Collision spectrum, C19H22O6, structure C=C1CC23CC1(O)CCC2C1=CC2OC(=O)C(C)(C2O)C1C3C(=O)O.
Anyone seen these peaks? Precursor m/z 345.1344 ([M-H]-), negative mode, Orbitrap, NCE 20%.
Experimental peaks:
71.0501 / 6, 83.0501 / 8, 143.0865 / 27, 221.1328 / 11, 237.1277 / 6, 239.1433 / 100, 253.1224 / 7, 257.1537 / 7, 273.1483 / 8, 283.1325 / 32, 301.1431 / 4, 345.1319 / 29
